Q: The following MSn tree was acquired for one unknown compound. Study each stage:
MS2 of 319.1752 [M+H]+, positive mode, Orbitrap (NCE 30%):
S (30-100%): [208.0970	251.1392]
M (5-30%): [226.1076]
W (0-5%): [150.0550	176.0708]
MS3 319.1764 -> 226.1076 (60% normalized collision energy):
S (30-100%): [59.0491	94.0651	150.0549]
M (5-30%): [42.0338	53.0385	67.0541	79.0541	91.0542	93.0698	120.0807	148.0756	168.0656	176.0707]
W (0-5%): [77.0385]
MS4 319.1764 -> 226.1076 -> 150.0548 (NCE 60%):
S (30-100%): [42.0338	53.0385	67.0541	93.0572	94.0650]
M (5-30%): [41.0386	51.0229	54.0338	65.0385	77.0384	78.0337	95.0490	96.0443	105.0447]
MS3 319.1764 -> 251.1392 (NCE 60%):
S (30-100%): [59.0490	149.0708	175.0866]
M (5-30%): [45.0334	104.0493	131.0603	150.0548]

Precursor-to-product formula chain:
C16H23N4O3+ -(C3H4N2)-> C13H19N2O3+
Formula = C16H22N4O3
Smiles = COCCn1c(C)cc(C)c(C(=O)NCCn2cccn2)c1=O
